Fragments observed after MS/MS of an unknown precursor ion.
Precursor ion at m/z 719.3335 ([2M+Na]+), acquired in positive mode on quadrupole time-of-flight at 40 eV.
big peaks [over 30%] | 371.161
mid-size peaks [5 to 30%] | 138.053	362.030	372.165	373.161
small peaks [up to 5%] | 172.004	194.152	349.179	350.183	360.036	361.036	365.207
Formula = C15H28N2O5S
Groups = carboxylic acid; sulfonamide; pyrrolidine
Smiles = CC(C)(C)C1OCCCC1CNS(=O)(=O)N1CCCC1C(=O)O
